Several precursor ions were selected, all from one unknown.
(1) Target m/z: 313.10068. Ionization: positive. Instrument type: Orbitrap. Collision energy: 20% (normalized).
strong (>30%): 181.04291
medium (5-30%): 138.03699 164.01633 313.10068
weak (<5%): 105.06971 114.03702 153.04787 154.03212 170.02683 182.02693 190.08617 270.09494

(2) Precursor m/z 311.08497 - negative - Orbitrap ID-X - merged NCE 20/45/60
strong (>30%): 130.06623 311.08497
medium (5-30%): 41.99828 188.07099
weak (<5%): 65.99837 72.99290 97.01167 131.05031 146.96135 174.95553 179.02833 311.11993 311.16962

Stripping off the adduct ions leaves 312.0934 from 313.10068 as [M+H]+, 312.0922 from 311.08497 as [M-H]-.
Which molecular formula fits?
C17H16N2O2S
Which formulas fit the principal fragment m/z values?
from the [M-H]- precursor, 179.02833 C8H7N2OS-; 130.06623 C9H8N-; 41.99828 CNO-
Which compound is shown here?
2-(4-METHYLPHENYL)-N-[3-(5-METHYLTHIOPHEN-2-YL)-1,2-OXAZOL-5-YL]ACETAMIDE
Output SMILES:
Cc1ccc(CC(=O)Nc2cc(-c3ccc(C)s3)no2)cc1
